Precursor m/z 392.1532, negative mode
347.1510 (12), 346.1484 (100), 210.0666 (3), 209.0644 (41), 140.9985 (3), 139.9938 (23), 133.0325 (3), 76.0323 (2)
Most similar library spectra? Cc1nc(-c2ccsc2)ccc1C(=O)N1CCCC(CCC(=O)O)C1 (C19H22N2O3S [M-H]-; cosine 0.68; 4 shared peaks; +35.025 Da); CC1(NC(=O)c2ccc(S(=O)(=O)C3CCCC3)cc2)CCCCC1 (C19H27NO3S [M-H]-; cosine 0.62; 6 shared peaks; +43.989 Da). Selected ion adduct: [M+HCOO]-. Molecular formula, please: C19H25NO3S. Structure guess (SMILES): c1cc(S(=O)(=O)C2CCCC2)ccc1C(=O)NCC1(C2CC2)CC1. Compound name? N-({[1,1'-bi(cyclopropane)]-1-yl}methyl)-4-(cyclopentanesulfonyl)benzamide. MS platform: Bruker timsTOF Pro 2. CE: 20/40/60 eV combined. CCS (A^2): 197.6.
